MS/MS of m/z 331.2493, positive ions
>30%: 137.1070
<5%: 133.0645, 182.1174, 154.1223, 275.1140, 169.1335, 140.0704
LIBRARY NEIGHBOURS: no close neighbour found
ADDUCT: [M+H]+
CANDIDATE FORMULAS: C19H30N4O (+0.2 ppm), C16H31FN4O2 (-3.3 ppm), C14H30F4N4 (+4.1 ppm), C18H34O5 (+4.2 ppm); 8 CHNOPSFCl formulas within 5 ppm
FORMULA: C19H30N4O
FRAGMENTS: 137.1070 C8H13N2+, 133.0645 C9H9O+
SMILES: Cn1ccnc1C1N(C(=O)NCC(C)(C)C2=CCCC2)CC1(C)C
INSTRUMENT: Orbitrap ID-X
COLLISION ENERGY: NCE 30%
